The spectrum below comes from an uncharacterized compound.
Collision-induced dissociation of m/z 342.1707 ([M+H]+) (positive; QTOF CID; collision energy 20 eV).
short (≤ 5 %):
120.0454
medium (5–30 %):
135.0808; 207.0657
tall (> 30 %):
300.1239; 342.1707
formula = C20H23NO4
groups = carboxylic acid, amide, benzene ring
smiles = O=C(Nc1ccccc1C(C)C)c1cc(C)c(OCC(=O)O)c(C)c1
